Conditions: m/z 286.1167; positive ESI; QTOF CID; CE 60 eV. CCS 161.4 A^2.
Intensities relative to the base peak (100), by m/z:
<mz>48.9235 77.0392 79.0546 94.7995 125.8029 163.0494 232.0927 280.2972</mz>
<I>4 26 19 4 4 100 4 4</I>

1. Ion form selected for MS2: [M+H-NH3]+
2. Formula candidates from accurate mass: C13H17F3N4O (+1.7 ppm), C13H25F3S2 (+3.3 ppm), C7H20ClFN8O2 (-7.3 ppm), C10H21F3N4OS (-9.4 ppm); 34 CHNOPSFCl formulas within 10 ppm
3. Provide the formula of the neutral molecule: C13H17F3N4O
4. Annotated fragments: 163.0494 C6H6F3N2+; 79.0546 C6H7+
5. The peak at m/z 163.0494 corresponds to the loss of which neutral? C7H9NO
6. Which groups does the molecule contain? amide, primary amine, pyrazole, trifluoromethyl
7. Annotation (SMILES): Cn1nc(CNC(=O)C2CC(N)C3CC23)cc1C(F)(F)F
